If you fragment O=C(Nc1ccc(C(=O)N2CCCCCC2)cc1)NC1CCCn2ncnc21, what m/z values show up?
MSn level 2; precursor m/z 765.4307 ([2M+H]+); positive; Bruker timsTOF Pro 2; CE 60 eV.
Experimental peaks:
120.046 ... 0.034, 122.072 ... 0.312 [C6H8N3+], 139.098 ... 1.000 [C6H11N4+], 165.077 ... 0.029 [C7H9N4O+], 219.150 ... 0.243 [C13H19N2O+], 245.128 ... 0.063 [C14H17N2O2+], 284.113 ... 0.043 [C14H14N5O2+]
